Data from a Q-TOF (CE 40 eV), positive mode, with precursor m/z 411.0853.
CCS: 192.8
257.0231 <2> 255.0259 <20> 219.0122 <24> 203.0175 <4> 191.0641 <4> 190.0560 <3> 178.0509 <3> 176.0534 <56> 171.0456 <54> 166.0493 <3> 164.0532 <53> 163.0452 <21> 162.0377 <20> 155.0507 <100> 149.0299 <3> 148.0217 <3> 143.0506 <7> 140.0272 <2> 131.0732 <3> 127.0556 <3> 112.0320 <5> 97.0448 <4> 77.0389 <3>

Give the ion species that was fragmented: [M+H]+
Monoisotopic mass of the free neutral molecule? 410.0770
Best-fit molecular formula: C18H19FN2O4S2
Determine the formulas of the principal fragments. 176.0534 C10H10NS+; 164.0532 C9H10NS+; 155.0507 C8H8FO2+
Suggested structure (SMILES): COc1cc(F)c(S(=O)(=O)NCC(C)c2nc3ccccc3s2)cc1OC
